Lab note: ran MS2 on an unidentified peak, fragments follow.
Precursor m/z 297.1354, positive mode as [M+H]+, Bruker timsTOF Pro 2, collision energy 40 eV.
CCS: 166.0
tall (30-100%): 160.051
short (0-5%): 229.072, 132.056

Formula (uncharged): C16H16N4O2
Structure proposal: O=C(Nc1nc2ccccc2n1C1CCCC1)c1ccon1
Structure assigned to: N-(1-cyclopentyl-1H-1,3-benzodiazol-2-yl)-1,2-oxazole-3-carboxamide
